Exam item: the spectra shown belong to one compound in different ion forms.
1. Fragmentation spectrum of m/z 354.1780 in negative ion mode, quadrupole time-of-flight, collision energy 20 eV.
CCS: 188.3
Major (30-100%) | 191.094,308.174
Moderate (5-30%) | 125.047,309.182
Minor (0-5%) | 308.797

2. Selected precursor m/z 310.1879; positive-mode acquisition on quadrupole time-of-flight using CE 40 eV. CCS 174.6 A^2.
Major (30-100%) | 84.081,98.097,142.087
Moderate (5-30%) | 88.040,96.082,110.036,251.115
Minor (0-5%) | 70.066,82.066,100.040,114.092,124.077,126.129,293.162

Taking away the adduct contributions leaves 309.1798 from 354.1780 as [M+HCOO]-; 309.1806 from 310.1879 as [M+H]+.
1. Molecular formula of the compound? C14H23N5O3
2. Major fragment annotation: from the [M+H]+ precursor, 142.087 C7H12NO2+, 110.036 C4H4N3O+, 98.097 C6H12N+, 88.040 C3H6NO2+, 84.081 C5H10N+
3. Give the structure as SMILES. CC(C)OCC(=O)N1CCC(n2cnc(C(N)=O)c2N)CC1
